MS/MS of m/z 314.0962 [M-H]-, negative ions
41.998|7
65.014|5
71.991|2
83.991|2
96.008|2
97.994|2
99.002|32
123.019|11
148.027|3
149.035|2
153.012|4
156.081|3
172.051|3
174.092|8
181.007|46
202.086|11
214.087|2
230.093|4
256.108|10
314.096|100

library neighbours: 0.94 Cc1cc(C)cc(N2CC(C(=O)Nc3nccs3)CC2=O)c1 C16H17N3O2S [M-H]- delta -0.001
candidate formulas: C14H19FNO4P (-0.3 ppm), C16H17N3O2S (-2.1 ppm), C9H14FN9OS (+2.8 ppm), C9H17N9S2 (-4.3 ppm); 24 CHNOPSFCl formulas within 5 ppm
formula: C16H17N3O2S
fragments: 202.086 C12H12NO2-, 181.007 C7H5N2O2S-, 174.092 C11H12NO-, 153.012 C6H5N2OS-, 123.019 C5H3N2O2-, 99.002 C3H3N2S-, 41.998 CNO-
diagnostic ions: 41.998 = cyanate
smiles: Cc1ccc(N2CC(C(=O)Nc3nccs3)CC2=O)c(C)c1
instrument: Orbitrap ID-X
collision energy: merged NCE 20/45/60
